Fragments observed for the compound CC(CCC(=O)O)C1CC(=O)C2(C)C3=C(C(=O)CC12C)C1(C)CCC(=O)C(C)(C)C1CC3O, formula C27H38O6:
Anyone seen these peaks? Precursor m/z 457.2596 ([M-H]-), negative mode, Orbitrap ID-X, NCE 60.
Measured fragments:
59.0134 114 C2H3O2-
97.0655 126 C6H9O-
107.0499 41 C7H7O-
111.0448 49 C6H7O2-
149.0605 999 C9H9O2-
209.1184 129 C12H17O3-
247.1343 58 C15H19O3-
287.1660 37 C18H23O3-
